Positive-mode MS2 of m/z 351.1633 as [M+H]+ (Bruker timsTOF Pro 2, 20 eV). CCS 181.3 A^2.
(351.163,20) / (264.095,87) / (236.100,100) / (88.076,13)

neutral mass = 350.1554
candidate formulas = C17H20F2N4O2 (+1.7 ppm), C9H24F2N6O4S (+3.5 ppm), C20H19FN4O (+5.0 ppm), C13H26ClF3N2O3 (-6.8 ppm); 62 CHNOPSFCl formulas within 10 ppm
formula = C17H20F2N4O2
smiles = CC(C)C(Nc1cnc2cc(F)c(F)cc2n1)C(=O)N1CCOCC1
